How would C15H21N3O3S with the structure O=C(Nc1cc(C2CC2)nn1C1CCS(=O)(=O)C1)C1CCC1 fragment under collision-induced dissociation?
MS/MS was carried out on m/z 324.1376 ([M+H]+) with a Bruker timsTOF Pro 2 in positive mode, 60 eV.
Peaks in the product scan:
80.049=22 [C5H6N+], 82.065=7 [C5H8N+], 83.048=20 [C5H7O+], 91.054=9
96.056=47, 107.060=14 [C6H7N2+], 119.016=59 [C4H7O2S+], 123.079=7
124.087=100 [C6H10N3+], 134.072=7 [C7H8N3+], 150.103=11 [C8H12N3+], 160.087=46 [C9H10N3+]
CCS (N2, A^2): 178.1
